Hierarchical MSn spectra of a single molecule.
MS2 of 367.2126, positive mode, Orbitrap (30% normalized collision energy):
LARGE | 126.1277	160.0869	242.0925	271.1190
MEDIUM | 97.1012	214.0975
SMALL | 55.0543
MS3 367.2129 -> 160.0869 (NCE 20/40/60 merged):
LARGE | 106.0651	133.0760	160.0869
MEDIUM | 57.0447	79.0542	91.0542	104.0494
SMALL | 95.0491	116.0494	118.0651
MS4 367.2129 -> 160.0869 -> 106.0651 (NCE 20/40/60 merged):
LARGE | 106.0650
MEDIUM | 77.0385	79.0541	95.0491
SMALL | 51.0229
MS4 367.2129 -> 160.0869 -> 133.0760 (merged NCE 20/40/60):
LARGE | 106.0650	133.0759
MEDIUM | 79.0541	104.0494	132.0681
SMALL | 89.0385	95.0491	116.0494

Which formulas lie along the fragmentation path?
C21H27N4O2+ -(C12H17NO2)-> C9H10N3+ -(C2H2N2)-> C7H8N+
C21H27N4O2+ -(C12H17NO2)-> C9H10N3+ -(CHN)-> C8H9N2+
Which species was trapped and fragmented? [M+H]+. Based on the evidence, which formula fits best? C21H26N4O2. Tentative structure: C1C(C(=O)Nc2cn[nH]c2-c2ccccc2)CC(=O)N1C1CCC(C)CC1.
